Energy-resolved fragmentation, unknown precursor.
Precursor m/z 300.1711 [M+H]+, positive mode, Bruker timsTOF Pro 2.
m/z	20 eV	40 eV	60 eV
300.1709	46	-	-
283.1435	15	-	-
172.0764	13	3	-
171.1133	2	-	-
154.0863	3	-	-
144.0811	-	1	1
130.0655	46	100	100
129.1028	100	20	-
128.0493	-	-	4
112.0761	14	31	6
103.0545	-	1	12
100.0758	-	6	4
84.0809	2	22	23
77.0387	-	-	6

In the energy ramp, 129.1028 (C6H13N2O+) starts as the base peak and 130.0655 (C9H8N+) ends as it.
- Give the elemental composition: C17H21N3O2
- Exam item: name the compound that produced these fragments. 1-[3-(1H-indol-3-yl)propanoyl]piperidine-3-carboxamide
- Top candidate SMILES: c1cccc2[nH]cc(CCC(=O)N3CCCC(C(N)=O)C3)c12
